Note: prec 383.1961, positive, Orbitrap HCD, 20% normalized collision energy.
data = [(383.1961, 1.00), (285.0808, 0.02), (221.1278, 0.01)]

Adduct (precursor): [M+H]+
Formulas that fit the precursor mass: C22H26N2O4 (-1.1 ppm), C17H26F4N2O3 (+2.3 ppm), C21H29F2O2P (+3.9 ppm); 35 CHNOPSFCl formulas within 5 ppm
What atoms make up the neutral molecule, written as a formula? C22H26N2O4
Translate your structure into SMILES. CCOc1ccc(CC(=O)Nc2ccc(N3CCCCC3=O)c(OC)c2)cc1
